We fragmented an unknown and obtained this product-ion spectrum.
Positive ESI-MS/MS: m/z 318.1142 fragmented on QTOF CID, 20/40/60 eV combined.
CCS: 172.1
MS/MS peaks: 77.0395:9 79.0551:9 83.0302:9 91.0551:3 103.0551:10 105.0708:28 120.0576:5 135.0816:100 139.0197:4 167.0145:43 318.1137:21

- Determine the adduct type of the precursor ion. [M+H]+
- Give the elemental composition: C17H16FNO4
- Elucidated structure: c1c(C(=O)O)ccc(C(=O)NCCc2ccccc2OC)c1F
